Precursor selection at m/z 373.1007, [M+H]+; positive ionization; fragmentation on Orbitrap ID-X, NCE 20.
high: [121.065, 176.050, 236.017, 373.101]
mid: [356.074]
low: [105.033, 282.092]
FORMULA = C19H17FN2O3S
SMILES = COc1cccc(CNC(=O)CSc2ncc(-c3ccc(F)cc3)o2)c1
